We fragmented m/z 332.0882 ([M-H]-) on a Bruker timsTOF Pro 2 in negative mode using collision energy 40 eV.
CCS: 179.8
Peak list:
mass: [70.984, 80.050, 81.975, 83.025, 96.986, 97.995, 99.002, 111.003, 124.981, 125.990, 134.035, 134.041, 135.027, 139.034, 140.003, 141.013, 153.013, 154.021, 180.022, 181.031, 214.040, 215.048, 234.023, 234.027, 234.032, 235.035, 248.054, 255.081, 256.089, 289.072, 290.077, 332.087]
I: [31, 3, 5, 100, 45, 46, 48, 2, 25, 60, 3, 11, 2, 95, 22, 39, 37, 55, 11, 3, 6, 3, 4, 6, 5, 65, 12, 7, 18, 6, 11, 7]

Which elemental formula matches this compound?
C16H16FN3O2S
Functional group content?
amide, benzene ring, thiazole, aryl fluoride
Structure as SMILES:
CC(=O)Nc1nc(C(=O)N(Cc2ccc(F)cc2)C2CC2)cs1
